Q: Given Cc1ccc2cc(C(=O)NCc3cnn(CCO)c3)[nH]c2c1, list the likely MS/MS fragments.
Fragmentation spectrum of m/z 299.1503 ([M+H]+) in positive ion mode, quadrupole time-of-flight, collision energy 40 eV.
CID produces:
81.0453 ... 63 C4H5N2+
95.0610 ... 8 C5H7N2+
103.0549 ... 4
107.0609 ... 2 C6H7N2+
113.0718 ... 22 C5H9N2O+
125.0715 ... 100 C6H9N2O+
130.0657 ... 7 C9H8N+
158.0607 ... 51 C10H8NO+
